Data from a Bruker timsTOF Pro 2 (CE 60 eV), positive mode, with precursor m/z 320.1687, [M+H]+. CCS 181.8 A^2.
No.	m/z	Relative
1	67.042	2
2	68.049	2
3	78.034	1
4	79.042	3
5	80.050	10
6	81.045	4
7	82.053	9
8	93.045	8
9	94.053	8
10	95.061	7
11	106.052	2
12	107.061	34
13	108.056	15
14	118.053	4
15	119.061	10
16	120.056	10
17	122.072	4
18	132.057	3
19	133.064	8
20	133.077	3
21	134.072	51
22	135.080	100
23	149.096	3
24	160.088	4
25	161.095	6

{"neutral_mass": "319.1609", "precursor_ion": "C16H20F2N5+", "fragments": "135.080 C7H9N3+; 134.072 C7H8N3+; 108.056 C5H6N3+", "formula": "C16H19F2N5", "rdbe": "9", "groups": "tertiary amine; aniline nitrogen; benzene ring; piperazine; pyrimidine; aryl fluoride", "name": "2,5-difluoro-N-{[2-(4-methylpiperazin-1-yl)pyrimidin-5-yl]methyl}aniline", "smiles": "CN1CCN(c2ncc(CNc3cc(F)ccc3F)cn2)CC1"}
